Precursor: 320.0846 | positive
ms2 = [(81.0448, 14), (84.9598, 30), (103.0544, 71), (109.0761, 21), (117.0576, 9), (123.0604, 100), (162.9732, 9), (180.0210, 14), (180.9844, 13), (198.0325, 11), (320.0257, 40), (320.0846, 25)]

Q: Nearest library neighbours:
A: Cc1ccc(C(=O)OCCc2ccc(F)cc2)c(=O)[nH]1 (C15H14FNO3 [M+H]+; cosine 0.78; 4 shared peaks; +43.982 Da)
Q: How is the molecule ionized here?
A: [M+H]+
Q: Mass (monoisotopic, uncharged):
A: 319.0775
Q: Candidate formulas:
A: C7H13ClF3N7O2 (+0.6 ppm), C17H15ClFNO2 (-0.7 ppm), C20H14ClNO (+2.9 ppm); 32 CHNOPSFCl formulas within 5 ppm
Q: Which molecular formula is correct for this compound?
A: C17H15ClFNO2
Q: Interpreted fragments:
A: 180.0210 C9H7ClNO+; 123.0604 C8H8F+; 117.0576 C8H7N+; 103.0544 C8H7+
Q: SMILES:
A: O=C(C=Cc1ccc(Cl)c(N)c1)OCCc1ccc(F)cc1
Q: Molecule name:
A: (E)-4-FLUOROPHENETHYL 3-(3-AMINO-4-CHLOROPHENYL)ACRYLATE
Q: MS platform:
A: Orbitrap ID-X
Q: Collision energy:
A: stepped or merged NCE 20/45/60
